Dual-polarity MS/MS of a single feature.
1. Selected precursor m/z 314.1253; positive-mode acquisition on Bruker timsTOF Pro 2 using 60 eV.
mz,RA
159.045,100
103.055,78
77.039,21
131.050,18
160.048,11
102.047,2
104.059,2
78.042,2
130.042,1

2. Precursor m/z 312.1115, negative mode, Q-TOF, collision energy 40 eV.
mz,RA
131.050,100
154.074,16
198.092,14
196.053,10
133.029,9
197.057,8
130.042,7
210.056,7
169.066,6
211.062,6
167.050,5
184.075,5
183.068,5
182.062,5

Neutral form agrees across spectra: 313.1180 from 314.1253 as [M+H]+, 313.1188 from 312.1115 as [M-H]-.
Formula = C15H15N5O3
Fragments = from the [M+H]+ precursor, 159.045 C10H7O2+; 131.050 C9H7O+; 103.055 C8H7+; 77.039 C6H5+
Smiles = O=C(c1c(C)oc2ccccc12)N1CCOC(c2nnn[nH]2)C1
